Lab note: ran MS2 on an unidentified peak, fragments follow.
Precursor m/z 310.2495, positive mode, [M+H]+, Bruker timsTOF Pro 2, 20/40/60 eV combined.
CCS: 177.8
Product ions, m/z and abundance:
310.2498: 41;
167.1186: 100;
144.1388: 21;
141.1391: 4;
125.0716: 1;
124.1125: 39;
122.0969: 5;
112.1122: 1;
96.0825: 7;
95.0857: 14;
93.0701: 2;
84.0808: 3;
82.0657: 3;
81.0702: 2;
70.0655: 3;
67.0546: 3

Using [M+H]+, the arithmetic 310.2495 - 1.0073 gives 309.2422 Da for M.
We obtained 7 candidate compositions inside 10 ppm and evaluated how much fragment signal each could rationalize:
C10H31N9S -0.3 ppm, 5%
C14H32FN3O3 -1.8 ppm, 10%
C17H31N3O2 +1.9 ppm, 97%
C10H28FN9O +6.9 ppm, 16%
C17H31N3O2 explains the most fragment signal, so it is taken as the formula (+1.9 ppm, 4 rings plus double bonds).
Proposed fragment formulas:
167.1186 C9H15N2O+, loss of C8H17NO
144.1388 C8H18NO+, loss of C9H14N2O
124.1125 C8H14N+, loss of C9H18N2O2
96.0825 C6H10N+, loss of C11H22N2O2
95.0857 C7H11+, loss of C10H21N3O2
This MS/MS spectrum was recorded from COCCC1(CNC(=O)NC2CCN(C3CC3)CC2)CCC1, which has the formula C17H31N3O2.
